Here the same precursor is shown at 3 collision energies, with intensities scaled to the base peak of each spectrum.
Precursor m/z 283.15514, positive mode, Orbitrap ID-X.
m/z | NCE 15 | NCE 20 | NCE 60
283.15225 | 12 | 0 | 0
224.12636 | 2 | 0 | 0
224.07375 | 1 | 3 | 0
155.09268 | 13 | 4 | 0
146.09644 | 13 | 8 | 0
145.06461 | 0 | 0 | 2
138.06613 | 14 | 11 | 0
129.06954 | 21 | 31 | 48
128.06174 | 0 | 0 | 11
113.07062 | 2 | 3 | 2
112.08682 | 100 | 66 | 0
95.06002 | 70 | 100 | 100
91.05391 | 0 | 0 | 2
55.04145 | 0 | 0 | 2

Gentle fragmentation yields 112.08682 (C5H10N3+) as the main ion, while stronger fragmentation makes 95.06002 (C5H7N2+) the main ion.
- Adduct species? [M+H]+
- Candidate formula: C16H18N4O
- Tentative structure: Cn1ccc(CNC(=O)N2C3CCC2c2ccccc23)n1
